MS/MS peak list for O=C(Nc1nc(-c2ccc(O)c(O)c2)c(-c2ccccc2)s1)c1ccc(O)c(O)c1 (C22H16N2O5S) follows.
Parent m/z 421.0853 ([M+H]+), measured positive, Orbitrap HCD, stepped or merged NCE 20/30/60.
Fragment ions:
big peaks (30-100%):
137.0233 [C7H5O3+],285.0695 [C15H13N2O2S+]
mid-size peaks (5-30%):
137.0345,197.0419,225.0369,421.0854 [C22H17N2O5S+]
small peaks (0-5%):
81.0334 [C5H5O+],109.0283 [C6H5O2+],127.0388,180.0808,181.0648,198.0911,208.0758,210.0676,226.0863
